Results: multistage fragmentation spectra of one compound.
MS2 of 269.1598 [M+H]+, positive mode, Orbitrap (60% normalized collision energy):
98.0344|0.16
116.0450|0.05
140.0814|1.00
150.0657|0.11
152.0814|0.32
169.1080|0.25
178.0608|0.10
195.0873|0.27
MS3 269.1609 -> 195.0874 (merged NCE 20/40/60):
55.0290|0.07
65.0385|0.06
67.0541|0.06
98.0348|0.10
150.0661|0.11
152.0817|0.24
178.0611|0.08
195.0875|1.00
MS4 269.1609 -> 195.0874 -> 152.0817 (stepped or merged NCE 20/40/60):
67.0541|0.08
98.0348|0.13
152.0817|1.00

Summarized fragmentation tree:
C12H21N4O3+ -(C4H10O)-> C8H11N4O2+ -(CHNO)-> C7H10N3O+
Formula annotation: C12H20N4O3. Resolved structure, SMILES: c1(=O)[nH]nc(C2CCCN(C(=O)OC(C)(C)C)C2)[nH]1.
